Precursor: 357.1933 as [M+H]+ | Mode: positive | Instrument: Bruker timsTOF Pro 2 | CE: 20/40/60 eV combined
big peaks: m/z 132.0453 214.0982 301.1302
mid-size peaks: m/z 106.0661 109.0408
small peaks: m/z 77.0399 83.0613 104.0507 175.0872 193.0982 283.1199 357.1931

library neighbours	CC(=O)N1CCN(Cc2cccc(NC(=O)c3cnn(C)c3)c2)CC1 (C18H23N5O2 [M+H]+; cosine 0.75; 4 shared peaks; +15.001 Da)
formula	C19H24N4O3
fragments	301.1302 C15H17N4O3+, 214.0982 C12H12N3O+, 132.0453 C8H6NO+
rdbe	10
smiles	Cc1c(C(=O)Nc2cccc(CN3CCOC3=O)c2)cnn1C(C)(C)C
